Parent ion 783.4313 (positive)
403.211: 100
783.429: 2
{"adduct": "[2M+Na]+", "formula": "C22H28N4O2", "fragments": "403.211 C22H28N4NaO2+", "instrument": "Bruker timsTOF Pro 2", "collision_energy": "stepped 20/40/60 eV", "ccs": "280.7"}
